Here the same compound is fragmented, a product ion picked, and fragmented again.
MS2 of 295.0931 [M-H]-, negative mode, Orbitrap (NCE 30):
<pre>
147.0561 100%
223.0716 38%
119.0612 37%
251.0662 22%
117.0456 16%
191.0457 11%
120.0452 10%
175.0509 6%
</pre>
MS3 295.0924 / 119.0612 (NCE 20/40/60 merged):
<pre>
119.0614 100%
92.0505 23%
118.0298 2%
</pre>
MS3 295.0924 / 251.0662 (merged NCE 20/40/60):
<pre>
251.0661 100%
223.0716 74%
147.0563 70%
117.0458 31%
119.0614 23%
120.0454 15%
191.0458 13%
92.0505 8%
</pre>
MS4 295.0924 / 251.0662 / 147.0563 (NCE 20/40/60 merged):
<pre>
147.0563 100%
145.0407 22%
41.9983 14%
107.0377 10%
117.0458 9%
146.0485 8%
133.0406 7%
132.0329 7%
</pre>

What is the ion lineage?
C13H15N2O6-, minus C6H8O6 gives C7H7N2-
C13H15N2O6-, minus C2H4O gives C11H11N2O5-, minus C3H4O4 gives C8H7N2O-
- Formula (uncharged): C13H16N2O6
- Molecule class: Benzene and substituted derivatives / Benzoic acids and derivatives
- Canonical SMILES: COC(=O)C(NC(=O)c1cccc(NC=O)c1O)C(C)O
- What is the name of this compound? N--Formylantimycic acid methyl ester
